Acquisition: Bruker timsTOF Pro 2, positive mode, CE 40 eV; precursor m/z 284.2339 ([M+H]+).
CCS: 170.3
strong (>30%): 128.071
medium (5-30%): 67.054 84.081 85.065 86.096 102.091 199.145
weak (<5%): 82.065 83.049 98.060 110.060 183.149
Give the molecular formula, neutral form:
C15H29N3O2
Major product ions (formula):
199.145 C10H19N2O2+, 128.071 C6H10NO2+, 102.091 C5H12NO+, 86.096 C5H12N+, 85.065 C5H9O+
Proposed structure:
CC(C)(CNC(=O)N1CCC(CO)C1)N1CCCCC1
